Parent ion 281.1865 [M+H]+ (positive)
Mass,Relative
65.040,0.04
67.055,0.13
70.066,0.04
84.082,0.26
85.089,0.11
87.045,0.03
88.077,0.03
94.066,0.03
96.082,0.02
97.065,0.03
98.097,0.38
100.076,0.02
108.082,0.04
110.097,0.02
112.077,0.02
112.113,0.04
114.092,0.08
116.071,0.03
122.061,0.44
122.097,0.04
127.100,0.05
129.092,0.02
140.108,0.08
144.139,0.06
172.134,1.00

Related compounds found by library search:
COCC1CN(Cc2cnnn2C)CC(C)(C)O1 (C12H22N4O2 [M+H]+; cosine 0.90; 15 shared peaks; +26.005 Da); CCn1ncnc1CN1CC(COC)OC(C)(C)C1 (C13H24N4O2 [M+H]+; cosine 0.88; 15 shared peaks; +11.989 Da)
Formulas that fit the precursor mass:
C15H24N2O3 (+1.9 ppm), C13H29O4P (-4.0 ppm), C14H29ClO3 (-4.6 ppm); 12 CHNOPSFCl formulas within 10 ppm
What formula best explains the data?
C15H24N2O3
Which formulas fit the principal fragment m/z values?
172.134 C9H18NO2+; 122.061 C7H8NO+; 98.097 C6H12N+; 84.082 C5H10N+; 67.055 C5H7+
The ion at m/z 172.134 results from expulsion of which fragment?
C6H7NO
Annotated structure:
C1CC1c1cnc(CN2CC(COC)OC(C)(C)C2)o1
Which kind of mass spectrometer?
Bruker timsTOF Pro 2
Energy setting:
40 eV
CCS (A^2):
169.3
